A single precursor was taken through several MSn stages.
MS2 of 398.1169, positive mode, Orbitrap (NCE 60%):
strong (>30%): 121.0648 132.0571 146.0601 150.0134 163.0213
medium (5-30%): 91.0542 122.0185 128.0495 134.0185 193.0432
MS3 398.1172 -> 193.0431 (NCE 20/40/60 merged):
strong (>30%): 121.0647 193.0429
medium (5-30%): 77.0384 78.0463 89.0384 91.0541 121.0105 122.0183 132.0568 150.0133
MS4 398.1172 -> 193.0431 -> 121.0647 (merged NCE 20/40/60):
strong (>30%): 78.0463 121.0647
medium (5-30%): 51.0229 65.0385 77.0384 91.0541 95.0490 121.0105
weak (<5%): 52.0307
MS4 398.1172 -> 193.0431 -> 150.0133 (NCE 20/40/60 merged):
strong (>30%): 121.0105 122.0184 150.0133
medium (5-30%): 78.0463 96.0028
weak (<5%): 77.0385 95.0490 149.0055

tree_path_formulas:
C20H20N3O4S+ -(C11H11NO3)-> C9H9N2OS+ -(CN2S)-> C8H9O+
C20H20N3O4S+ -(C11H11NO3)-> C9H9N2OS+ -(CH3N2)-> C8H6OS+
Ionized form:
[M+H]+
Molecular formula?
C20H19N3O4S
Structure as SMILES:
COC(=O)C(Cc1ccccc1)NC(=O)c1snnc1-c1ccc(OC)cc1
